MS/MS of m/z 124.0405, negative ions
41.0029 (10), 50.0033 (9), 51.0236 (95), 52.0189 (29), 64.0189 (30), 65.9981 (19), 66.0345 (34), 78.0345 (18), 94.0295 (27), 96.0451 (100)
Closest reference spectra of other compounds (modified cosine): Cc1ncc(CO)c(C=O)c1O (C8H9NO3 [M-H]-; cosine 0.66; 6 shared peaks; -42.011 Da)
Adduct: [M-H]-
Chemical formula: C6H7NO2
Chemical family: Hydroxypyridines
Pathway, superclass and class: Alkaloids; Nicotinic acid alkaloids
Annotation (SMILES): OCc1ccc(O)cn1
Identified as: 6-(hydroxymethyl)pyridin-3-ol
Instrument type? Orbitrap ID-X
Energy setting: NCE 60%
